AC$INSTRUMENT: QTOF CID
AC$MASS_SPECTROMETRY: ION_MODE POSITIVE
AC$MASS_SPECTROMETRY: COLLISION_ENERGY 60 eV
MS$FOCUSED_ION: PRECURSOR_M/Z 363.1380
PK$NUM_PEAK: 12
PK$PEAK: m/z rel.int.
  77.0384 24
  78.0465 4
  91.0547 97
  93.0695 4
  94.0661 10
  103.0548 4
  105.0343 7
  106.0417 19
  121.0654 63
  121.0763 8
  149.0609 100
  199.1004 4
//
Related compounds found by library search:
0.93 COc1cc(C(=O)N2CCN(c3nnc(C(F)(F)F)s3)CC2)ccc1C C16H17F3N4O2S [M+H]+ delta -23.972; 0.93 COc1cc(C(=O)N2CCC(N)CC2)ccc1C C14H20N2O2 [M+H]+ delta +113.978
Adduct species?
[M+H]+
Identify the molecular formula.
C18H22N2O4S
Formula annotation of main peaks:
149.0609 C9H9O2+, 121.0654 C8H9O+, 106.0417 C7H6O+, 91.0547 C7H7+, 77.0384 C6H5+
Q: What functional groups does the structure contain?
amide, methoxy, aniline nitrogen, sulfonamide, benzene ring
Molecule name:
N-(4-ethanesulfonamido-3-methylphenyl)-3-methoxy-4-methylbenzamide
Resolved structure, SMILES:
O=S(=O)(CC)Nc1ccc(NC(=O)c2ccc(C)c(OC)c2)cc1C
